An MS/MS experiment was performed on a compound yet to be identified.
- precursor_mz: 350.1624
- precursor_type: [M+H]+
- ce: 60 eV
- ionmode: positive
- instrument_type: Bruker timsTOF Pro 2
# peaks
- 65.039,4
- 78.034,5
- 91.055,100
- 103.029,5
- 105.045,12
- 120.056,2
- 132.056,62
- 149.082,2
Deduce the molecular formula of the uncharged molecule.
C19H19N5O2
Molecular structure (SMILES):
C1C(=O)N(Cc2ccccc2)CC1C(=O)NCc1nc2cccnc2[nH]1
Proper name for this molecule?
1-benzyl-N-({3H-imidazo[4,5-b]pyridin-2-yl}methyl)-5-oxopyrrolidine-3-carboxamide
